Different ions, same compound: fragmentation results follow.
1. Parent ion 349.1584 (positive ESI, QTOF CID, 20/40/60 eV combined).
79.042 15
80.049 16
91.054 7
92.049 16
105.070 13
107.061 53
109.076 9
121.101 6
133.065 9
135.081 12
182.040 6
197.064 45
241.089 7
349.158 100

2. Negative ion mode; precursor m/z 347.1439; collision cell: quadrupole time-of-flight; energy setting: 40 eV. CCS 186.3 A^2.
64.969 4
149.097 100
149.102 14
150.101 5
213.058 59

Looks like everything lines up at 348.1511 from 349.1584 as [M+H]+, 348.1512 from 347.1439 as [M-H]- neutral.
formula: C18H24N2O3S
fragments: from the [M-H]- precursor, 213.058 C10H13O3S-; 149.097 C10H13O-; 64.969 HO2S-
smiles: c1ncccc1CNS(=O)(=O)c1cc(C(C)C)c(C)cc1OCC
